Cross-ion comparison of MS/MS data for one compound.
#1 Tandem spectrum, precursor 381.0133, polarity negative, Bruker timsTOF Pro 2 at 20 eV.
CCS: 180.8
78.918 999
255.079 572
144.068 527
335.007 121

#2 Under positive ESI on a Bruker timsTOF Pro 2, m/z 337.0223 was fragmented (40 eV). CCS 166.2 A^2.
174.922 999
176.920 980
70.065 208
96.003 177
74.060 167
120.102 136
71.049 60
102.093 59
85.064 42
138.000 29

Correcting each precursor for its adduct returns 336.0151 from 381.0133 as [M+HCOO]-; 336.0150 from 337.0223 as [M+H]+.
Deduce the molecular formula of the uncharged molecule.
C11H17BrN2O3S
Peak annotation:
from the [M+HCOO]- precursor, 335.007 C11H16BrN2O3S-; 255.079 C11H15N2O3S-; 144.068 C6H10NO3-; 78.918 Br-
Identify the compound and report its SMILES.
COCCC(CO)NC(=O)NCc1ccc(Br)s1
